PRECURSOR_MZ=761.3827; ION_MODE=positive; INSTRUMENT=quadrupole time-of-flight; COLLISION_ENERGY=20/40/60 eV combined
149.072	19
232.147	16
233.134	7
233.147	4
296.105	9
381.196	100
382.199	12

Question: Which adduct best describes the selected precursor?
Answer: [2M+H]+
Question: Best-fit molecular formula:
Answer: C18H28N4O3S
Question: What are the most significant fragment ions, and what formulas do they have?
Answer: 381.196 C18H29N4O3S+; 149.072 C8H9N2O+
Question: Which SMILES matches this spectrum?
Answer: O=C(c1[nH]nc2c1CCCC2)N1CCCC(S(=O)(=O)NC2CCCC2)C1
